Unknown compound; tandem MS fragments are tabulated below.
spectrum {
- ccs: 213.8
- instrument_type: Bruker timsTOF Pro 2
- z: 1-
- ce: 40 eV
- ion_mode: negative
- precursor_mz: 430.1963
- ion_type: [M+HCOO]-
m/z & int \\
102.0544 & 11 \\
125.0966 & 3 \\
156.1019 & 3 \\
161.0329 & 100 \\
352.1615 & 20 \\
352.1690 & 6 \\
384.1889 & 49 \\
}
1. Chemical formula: C19H26F3N3O2
2. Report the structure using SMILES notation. COCCC(=O)NC1C2CCCN(c3ccc(C(F)(F)F)cn3)C2C1(C)C
